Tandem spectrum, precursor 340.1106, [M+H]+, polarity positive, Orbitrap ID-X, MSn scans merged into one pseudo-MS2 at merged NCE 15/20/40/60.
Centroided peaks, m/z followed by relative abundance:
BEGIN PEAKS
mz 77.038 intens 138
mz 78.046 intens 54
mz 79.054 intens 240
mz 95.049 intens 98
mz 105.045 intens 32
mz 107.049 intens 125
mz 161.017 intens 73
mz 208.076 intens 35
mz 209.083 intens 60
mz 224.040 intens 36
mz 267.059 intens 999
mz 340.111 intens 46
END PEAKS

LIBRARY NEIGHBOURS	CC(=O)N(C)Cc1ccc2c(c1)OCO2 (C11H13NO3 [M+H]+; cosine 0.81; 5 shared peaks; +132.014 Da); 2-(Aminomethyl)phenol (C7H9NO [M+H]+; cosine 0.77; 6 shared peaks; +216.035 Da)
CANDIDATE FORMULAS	C18H17N3O2S (-2.4 ppm), C19H18NO3P (+2.6 ppm), C11H17N9S2 (-4.5 ppm); 39 CHNOPSFCl formulas within 5 ppm
FORMULA	C18H17N3O2S
FRAGMENTS	267.059 C15H11N2OS+, 224.040 C13H8N2S+, 209.083 C14H11NO+, 208.076 C14H10NO+, 161.017 C8H5N2S+, 79.054 C6H7+, 78.046 C6H6+, 77.038 C6H5+
RDBE	12
SMILES	CCC(=O)NC(=S)Nc1ccc(-c2nc3cc(C)ccc3o2)cc1
